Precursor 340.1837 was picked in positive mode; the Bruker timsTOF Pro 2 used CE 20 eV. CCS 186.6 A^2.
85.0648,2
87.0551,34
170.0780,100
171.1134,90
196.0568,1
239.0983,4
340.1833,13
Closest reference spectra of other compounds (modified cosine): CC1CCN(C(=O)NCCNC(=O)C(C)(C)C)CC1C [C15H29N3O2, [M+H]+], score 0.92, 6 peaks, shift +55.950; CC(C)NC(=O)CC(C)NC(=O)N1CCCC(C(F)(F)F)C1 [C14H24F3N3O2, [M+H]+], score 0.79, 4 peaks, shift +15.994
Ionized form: [M+H]+
Which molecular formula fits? C17H23F2N3O2
Putative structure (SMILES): CC(C)(C)C(=O)NCCNC(=O)N1CCc2c(F)ccc(F)c2C1
State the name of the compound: N-{2-[(5,8-difluoro-1,2,3,4-tetrahydroisoquinoline-2-carbonyl)amino]ethyl}-2,2-dimethylpropanamide
